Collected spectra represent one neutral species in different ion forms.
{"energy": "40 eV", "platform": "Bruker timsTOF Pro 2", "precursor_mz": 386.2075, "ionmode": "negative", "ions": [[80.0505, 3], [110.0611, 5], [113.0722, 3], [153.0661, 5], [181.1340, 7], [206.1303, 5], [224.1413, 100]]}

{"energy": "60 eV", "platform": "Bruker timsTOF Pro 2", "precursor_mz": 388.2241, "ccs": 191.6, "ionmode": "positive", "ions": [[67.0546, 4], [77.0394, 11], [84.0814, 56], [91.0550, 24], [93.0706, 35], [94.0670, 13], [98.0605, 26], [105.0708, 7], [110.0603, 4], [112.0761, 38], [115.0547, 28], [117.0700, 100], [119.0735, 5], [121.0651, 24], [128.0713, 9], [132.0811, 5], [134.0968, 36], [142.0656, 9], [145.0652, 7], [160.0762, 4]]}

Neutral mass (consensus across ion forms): 387.2148 from 386.2075 as [M-H]-, 387.2168 from 388.2241 as [M+H]+
State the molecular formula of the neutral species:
C21H29N3O4
Fragmentation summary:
from the [M+H]+ precursor, 134.0968 C9H12N+, 117.0700 C9H9+, 112.0761 C6H10NO+, 93.0706 C7H9+, 84.0814 C5H10N+
Which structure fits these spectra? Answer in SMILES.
Cc1ccc(C(CNC(=O)C2CCN(C(=O)N3CCCC3)CC2)C(=O)O)cc1
